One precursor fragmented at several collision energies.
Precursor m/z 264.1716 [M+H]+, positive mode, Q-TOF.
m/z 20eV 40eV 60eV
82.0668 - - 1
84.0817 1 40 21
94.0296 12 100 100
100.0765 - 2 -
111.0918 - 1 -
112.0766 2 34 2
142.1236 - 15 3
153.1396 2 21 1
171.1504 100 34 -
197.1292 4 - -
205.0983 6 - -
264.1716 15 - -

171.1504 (C9H19N2O+) is most intense at low collision energy but is overtaken by 94.0296 (C5H4NO+) at high collision energy.
FORMULA	C14H21N3O2
SMILES	CCCNC(=O)C1CCCN(C(=O)c2cc[nH]c2)C1
NAME	N-propyl-1-(1H-pyrrole-3-carbonyl)piperidine-3-carboxamide
